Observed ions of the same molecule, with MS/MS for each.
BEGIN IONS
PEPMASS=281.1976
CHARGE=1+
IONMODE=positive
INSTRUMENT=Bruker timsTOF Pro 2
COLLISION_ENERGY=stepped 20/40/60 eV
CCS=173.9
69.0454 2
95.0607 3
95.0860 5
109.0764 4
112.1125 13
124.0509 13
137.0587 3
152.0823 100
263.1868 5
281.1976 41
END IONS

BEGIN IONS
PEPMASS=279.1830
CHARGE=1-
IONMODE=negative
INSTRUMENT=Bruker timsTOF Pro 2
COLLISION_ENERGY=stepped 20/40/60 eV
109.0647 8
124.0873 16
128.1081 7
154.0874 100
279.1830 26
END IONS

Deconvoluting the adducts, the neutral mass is 280.1903 from 281.1976 as [M+H]+, 280.1903 from 279.1830 as [M-H]-.
FORMULA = C14H24N4O2
FRAGMENTS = from the [M+H]+ precursor, 263.1868 C14H23N4O+, 152.0823 C7H10N3O+, 124.0509 C5H6N3O+, 112.1125 C7H14N+, 95.0860 C7H11+
SMILES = CCc1nn(C)cc1NC(=O)NCC1(O)CCCCC1
